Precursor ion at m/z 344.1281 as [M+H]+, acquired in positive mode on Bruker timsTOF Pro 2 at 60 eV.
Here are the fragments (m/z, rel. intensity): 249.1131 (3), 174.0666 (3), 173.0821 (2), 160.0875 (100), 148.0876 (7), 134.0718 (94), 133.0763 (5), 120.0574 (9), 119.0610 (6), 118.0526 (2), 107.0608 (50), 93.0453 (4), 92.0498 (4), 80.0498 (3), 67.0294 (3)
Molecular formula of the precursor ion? C17H19ClN5O+. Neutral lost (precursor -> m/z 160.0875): C8H9ClN2O. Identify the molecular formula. C17H18ClN5O. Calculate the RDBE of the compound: 11. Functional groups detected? amide, aniline nitrogen, benzene ring, imidazole, pyrimidine, aryl chloride. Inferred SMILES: CNC(=O)c1cc(Cl)ccc1NCc1cn2c(C)cc(C)nc2n1.
